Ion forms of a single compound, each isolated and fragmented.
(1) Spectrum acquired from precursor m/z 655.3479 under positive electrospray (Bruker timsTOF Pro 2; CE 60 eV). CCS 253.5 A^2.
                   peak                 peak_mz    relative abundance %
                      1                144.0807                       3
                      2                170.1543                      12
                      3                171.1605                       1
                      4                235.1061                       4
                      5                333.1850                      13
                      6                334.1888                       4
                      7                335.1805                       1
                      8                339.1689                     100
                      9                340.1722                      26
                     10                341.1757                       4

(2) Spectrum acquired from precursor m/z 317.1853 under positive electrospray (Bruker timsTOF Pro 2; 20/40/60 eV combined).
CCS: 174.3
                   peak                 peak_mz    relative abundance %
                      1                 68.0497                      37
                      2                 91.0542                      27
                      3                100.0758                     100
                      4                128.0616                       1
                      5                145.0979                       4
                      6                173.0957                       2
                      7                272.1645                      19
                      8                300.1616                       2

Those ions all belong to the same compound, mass 316.1793 from 655.3479 as [2M+Na]+, 316.1780 from 317.1853 as [M+H]+.
MolecularFormula: C18H24N2O3. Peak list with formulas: from the [M+H]+ precursor, 272.1645 C17H22NO2+, 145.0979 C6H13N2O2+, 100.0758 C5H10NO+, 91.0542 C7H7+, 68.0497 C4H6N+. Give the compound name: (2S,4S)-4-methoxy-1-[2-(3-phenylcyclobutyl)acetyl]pyrrolidine-2-carboxamide. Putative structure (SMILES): COC1CC(C(N)=O)N(C(=O)CC2CC(c3ccccc3)C2)C1.
